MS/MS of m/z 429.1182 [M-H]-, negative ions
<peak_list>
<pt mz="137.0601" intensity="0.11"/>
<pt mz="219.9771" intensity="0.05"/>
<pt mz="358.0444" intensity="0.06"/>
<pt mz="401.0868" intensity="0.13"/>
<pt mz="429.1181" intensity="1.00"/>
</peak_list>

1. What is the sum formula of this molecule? C20H22ClF3N2O3
2. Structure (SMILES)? c1(NC(=O)c2c(OCC)cccc2OCCN(C)C)ccc(Cl)c(C(F)(F)F)c1
3. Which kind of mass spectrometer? Orbitrap ID-X
4. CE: NCE 20%
